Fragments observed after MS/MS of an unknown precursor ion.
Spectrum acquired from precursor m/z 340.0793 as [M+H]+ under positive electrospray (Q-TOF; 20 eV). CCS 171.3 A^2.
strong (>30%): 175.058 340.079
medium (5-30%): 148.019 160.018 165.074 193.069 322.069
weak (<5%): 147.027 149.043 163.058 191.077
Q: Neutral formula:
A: C14H17N3O3S2
Q: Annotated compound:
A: 1-(1H-imidazole-2-sulfonyl)-4',5'-dihydrospiro[piperidine-4,7'-thieno[2,3-c]pyran]
Q: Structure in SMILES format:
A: O=S(=O)(c1ncc[nH]1)N1CCC2(CC1)OCCc1ccsc12
